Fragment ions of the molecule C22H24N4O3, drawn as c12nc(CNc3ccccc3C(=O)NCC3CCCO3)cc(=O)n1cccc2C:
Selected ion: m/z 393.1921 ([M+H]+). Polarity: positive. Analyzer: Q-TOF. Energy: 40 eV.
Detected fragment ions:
92.0494 (2, C6H6N+), 120.0445 (11, C7H6NO+), 133.0760 (3, C8H9N2+), 145.0766 (6, C9H9N2+), 173.0717 (33, C10H9N2O+), 236.1184 (9, C15H14N3+), 246.1042 (3, C16H12N3+), 248.1181 (5, C16H14N3+), 250.0962 (2, C15H12N3O+), 264.1135 (16, C16H14N3O+), 274.0981 (7, C17H12N3O+), 292.1087 (100, C17H14N3O2+)
